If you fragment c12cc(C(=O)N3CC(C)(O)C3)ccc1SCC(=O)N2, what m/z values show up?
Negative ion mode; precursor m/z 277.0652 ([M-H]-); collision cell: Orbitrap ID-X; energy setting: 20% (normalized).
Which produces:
<peak_list>
  <pt mz="164.0170" I="4"/>
  <pt mz="178.0327" I="7"/>
  <pt mz="205.0197" I="7"/>
  <pt mz="206.0276" I="56"/>
  <pt mz="219.0228" I="26"/>
  <pt mz="220.0307" I="6"/>
  <pt mz="249.0698" I="5"/>
  <pt mz="259.0541" I="12"/>
  <pt mz="261.0333" I="36"/>
  <pt mz="262.0414" I="5"/>
  <pt mz="275.0492" I="13"/>
  <pt mz="277.0647" I="100"/>
</peak_list>
